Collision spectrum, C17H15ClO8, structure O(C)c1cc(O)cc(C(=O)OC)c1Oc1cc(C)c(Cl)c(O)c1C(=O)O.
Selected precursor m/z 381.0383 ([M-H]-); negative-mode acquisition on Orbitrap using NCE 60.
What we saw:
138.995: 1000
182.037: 220
182.985: 201
198.032: 169
210.031: 402
221.000: 122
262.003: 193
289.997: 659
